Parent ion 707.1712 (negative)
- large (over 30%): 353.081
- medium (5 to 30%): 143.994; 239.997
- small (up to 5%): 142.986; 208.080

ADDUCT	[2M-H]-
FORMULA	C13H20F2N2O3S2
SMILES	CC(C)(C)C(=O)NCCc1ccc(S(=O)(=O)NCC(F)F)s1
INSTRUMENT	Bruker timsTOF Pro 2
COLLISION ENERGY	60 eV
CCS	245.5
